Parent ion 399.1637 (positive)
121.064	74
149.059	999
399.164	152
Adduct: [M+H]+. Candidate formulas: C18H21F3N4O3 (-0.4 ppm), C22H24FN2O2P (+1.2 ppm), C17H28F2O6S (-2.6 ppm), C19H26O9 (-3.2 ppm); 67 CHNOPSFCl formulas within 5 ppm. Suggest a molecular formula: C18H21F3N4O3. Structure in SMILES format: CCOc1ccccc1C(=O)N1CCC(n2nc(C(F)(F)F)n(C)c2=O)CC1. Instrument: Orbitrap ID-X. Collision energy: 20% (normalized).
